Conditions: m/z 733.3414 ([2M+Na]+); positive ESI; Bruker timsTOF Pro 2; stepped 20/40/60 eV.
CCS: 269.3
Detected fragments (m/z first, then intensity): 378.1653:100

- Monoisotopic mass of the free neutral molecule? 355.1757
- Suggest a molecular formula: C17H21N7O2
